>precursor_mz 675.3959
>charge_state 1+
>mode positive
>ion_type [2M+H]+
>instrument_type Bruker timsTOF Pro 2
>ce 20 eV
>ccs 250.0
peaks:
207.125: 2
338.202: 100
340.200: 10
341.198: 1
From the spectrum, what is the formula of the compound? C16H27N5OS. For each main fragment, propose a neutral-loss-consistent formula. 338.202 C16H28N5OS+. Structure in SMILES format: CC1CN(C(=O)NC(c2nnc3n2CCC3)C(C)C)CC(C)S1.
